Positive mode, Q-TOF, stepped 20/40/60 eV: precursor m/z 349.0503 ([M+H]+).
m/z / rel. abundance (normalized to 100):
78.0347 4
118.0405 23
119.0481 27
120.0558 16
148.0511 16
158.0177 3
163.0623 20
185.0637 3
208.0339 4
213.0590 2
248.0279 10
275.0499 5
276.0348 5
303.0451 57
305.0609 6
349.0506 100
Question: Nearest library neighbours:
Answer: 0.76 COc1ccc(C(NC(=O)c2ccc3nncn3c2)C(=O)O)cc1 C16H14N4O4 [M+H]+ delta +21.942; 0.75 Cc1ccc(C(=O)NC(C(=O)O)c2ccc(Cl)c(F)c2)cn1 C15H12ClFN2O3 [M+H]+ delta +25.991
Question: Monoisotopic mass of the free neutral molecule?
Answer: 348.0425
Question: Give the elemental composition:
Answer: C15H10ClFN4O3
Question: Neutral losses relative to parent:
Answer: CO2 (carbon dioxide) to 305.0609; CH2O2 (formic acid (or H2O + CO)) to 303.0451
Question: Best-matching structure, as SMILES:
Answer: c1cc(C(=O)NC(C(=O)O)c2ccc(Cl)c(F)c2)cn2cnnc12
